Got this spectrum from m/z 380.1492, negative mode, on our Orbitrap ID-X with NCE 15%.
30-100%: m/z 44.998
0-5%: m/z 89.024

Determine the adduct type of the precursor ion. [M+HCOO]-. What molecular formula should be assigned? C16H22ClN5O. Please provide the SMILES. CC(NCC1(c2ccc(Cl)cc2)CCOCC1)c1nnnn1C.
